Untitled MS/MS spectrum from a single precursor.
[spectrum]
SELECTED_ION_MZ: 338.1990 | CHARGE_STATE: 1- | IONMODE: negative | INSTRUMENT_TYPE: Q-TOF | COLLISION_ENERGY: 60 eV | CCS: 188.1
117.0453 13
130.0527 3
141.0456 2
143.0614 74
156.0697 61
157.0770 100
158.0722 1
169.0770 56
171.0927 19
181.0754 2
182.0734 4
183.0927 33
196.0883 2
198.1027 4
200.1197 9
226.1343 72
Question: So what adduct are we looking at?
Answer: [M-H]-
Question: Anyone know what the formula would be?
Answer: C19H25N5O
Question: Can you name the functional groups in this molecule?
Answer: tertiary amine, benzene ring, piperidine, imidazole
Question: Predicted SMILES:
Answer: CC(C)c1noc(C(C)N2CCC(c3nc4ccccc4[nH]3)CC2)n1
